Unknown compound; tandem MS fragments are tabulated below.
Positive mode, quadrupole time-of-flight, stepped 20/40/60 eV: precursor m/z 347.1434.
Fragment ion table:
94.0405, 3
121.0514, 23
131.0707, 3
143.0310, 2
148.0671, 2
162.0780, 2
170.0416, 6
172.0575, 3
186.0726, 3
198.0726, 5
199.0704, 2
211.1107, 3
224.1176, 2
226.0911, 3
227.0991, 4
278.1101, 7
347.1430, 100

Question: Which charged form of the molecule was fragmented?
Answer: [M+H]+
Question: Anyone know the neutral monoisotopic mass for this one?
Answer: 346.1354
Question: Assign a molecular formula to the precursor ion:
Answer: C16H17F2N6O+
Question: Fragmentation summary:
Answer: 227.0991 C11H13F2N2O+, 198.0726 C10H10F2NO+, 172.0575 C8H8F2NO+, 170.0416 C8H6F2NO+, 121.0514 C5H5N4+
Question: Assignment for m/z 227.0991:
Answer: C11H13F2N2O+
Question: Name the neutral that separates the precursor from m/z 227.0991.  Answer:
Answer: C5H4N4
Question: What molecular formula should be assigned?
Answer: C16H16F2N6O
Question: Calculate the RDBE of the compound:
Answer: 11
Question: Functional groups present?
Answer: aniline nitrogen, benzene ring, piperazine
Question: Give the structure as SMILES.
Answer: FC(F)Oc1cccc(N2CCN(c3ccc4nncn4n3)CC2)c1
